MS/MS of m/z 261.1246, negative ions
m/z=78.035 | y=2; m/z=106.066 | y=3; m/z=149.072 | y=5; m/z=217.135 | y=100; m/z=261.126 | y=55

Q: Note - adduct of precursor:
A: [M-H]-
Q: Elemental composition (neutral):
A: C14H18N2O3
Q: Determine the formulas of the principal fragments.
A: 217.135 C13H17N2O-, 149.072 C8H9N2O-
Q: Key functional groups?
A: carboxylic acid, amide, pyridine, pyrrolidine
Q: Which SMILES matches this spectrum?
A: CCc1cccnc1C(=O)N1CC(C)C(C(=O)O)C1
Q: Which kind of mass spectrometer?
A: Bruker timsTOF Pro 2
Q: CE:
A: stepped 20/40/60 eV
Q: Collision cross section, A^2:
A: 165.5
